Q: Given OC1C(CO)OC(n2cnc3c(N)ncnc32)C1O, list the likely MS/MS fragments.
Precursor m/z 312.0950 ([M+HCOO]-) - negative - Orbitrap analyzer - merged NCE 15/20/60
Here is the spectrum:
- MAJOR (above 30% of base peak): 44.998 / 134.047 [C5H4N5-] / 266.088 [C10H12N5O4-]
- MINOR (below 5%): 107.036
